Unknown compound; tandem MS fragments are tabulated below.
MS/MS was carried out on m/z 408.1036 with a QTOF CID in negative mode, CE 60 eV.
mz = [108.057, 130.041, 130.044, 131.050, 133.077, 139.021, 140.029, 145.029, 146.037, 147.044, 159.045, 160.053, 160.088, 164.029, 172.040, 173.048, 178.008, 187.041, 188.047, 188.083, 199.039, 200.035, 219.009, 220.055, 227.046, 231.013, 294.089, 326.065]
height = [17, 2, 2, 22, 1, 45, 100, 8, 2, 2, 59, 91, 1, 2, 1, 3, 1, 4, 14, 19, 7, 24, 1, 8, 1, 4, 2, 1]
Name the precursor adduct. [M-H]-
Formula: C21H19N3O4S
Give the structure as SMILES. Cc1c(O)ccc2c(CSc3nnc(C4CC4)n3Cc3ccco3)cc(=O)oc12
